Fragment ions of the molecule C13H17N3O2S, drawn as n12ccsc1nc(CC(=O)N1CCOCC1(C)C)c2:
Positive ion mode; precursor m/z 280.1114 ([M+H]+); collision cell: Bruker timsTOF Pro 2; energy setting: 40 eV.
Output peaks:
208.0546 11 C9H10N3OS+
165.0130 12 C7H5N2OS+
164.0284 6 C7H6N3S+
137.0172 100 C6H5N2S+
111.0017 8
CCS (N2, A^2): 164.5
